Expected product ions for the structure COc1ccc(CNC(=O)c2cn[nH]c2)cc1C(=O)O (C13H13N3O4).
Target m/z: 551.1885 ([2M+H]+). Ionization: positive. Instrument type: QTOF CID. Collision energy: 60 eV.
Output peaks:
"mass/charge","Relative","assignment"
"165.0550","100","C9H9O3+"
"133.0288","30","C8H5O2+"
"258.0888","20","C13H12N3O3+"
"95.0243","10","C4H3N2O+"
"164.0725","6","C9H10NO2+"
"135.0430","4","C8H7O2+"
